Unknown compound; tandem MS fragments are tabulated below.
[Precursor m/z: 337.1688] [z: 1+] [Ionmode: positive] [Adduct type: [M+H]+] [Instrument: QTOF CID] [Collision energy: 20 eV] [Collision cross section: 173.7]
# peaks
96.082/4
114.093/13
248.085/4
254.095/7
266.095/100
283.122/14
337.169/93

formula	C18H25ClN2O2
smiles	O=C(Cc1ccc(Cl)cc1)N1CCC(CO)(NCC2CC2)CC1
